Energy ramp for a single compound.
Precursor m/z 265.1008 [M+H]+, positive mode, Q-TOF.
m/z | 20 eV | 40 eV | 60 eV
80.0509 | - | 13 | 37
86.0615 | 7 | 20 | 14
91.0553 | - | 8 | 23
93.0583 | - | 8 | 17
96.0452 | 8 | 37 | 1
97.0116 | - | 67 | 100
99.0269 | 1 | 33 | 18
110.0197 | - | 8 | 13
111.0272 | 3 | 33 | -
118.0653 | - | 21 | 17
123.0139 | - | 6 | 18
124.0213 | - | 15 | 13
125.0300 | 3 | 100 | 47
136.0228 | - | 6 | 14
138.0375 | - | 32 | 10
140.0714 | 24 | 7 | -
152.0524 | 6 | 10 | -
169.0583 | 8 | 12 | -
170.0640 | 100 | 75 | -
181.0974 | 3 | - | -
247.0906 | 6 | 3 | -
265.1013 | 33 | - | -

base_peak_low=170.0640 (C8H12NOS+); base_peak_high=97.0116 (C5H5S+)
Product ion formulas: 170.0640 C8H12NOS+; 152.0524 C8H10NS+; 140.0714 C7H10NO2+; 138.0375 C7H8NS+; 136.0228 C7H6NS+; 125.0300 C6H7NS+; 124.0213 C6H6NS+; 123.0139 C6H5NS+. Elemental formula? C13H16N2O2S. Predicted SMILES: N#CCCCC(=O)N1CCOC(c2cccs2)C1. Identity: 5-oxo-5-[2-(thiophen-2-yl)morpholin-4-yl]pentanenitrile.
